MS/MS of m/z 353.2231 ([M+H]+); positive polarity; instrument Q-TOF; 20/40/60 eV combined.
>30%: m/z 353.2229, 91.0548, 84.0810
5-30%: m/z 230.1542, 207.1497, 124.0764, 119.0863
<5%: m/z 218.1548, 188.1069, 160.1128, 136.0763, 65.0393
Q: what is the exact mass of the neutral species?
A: 352.2151
Q: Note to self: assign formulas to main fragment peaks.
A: 230.1542 C15H20NO+; 207.1497 C12H19N2O+; 119.0863 C9H11+; 91.0548 C7H7+; 84.0810 C5H10N+
Q: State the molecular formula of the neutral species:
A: C22H28N2O2
Q: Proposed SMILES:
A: CCC(C(=O)N1CCC(Nc2cccc(OC)c2)CC1)c1ccccc1
